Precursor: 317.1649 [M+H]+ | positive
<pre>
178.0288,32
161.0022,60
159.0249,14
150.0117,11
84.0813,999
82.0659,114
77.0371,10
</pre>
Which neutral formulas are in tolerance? C13H21F5N2O (+0.7 ppm), C13H24N4O3S (+2.3 ppm), C11H26FN2O5P (+4.1 ppm); 35 CHNOPSFCl formulas within 10 ppm. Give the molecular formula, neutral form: C13H24N4O3S. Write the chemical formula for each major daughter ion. 161.0022 C4H5N2O3S+, 84.0813 C5H10N+, 82.0659 C5H8N+. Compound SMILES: Cc1onc(N)c1S(=O)(=O)NC1CCN(C(C)(C)C)CC1. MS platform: Bruker timsTOF Pro 2. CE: 60 eV. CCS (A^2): 170.6.
